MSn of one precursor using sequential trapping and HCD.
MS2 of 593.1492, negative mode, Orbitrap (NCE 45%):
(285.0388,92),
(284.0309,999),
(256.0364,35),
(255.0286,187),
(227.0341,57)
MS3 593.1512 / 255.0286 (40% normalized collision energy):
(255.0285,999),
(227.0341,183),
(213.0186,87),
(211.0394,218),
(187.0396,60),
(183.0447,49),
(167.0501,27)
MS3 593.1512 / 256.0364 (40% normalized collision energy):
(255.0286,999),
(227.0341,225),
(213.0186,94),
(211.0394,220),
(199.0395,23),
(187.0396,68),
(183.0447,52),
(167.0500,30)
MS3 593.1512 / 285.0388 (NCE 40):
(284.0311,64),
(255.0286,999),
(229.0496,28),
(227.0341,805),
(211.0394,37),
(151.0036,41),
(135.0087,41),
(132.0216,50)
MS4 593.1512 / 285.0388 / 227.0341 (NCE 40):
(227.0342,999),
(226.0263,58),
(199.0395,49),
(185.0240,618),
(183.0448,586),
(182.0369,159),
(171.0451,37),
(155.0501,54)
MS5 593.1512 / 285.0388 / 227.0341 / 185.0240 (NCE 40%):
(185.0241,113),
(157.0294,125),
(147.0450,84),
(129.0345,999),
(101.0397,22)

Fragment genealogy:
C27H29O15-, minus C13H22O10 gives C14H7O5-
C27H29O15-, minus C13H21O10 gives C14H8O5-
C27H29O15-, minus C12H20O9 gives C15H9O6-, minus C2H2O2 gives C13H7O4-, minus C2H2O gives C11H5O3-
Adduct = [M-H]-
Formula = C27H30O15
Class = Flavonoid glycosides
Np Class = Shikimates and Phenylpropanoids > Flavonoids > Flavonols
Smiles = OC1C(O)C(C)OC(OC2C(Oc3cc(O)c4c(=O)c(O)c(-c5ccc(O)cc5)oc4c3)OC(CO)C(O)C2O)C1O
Name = kaempferol-7-O-hexosyl(1-2)deoxyhexoside
Reported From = Camellia sinensis
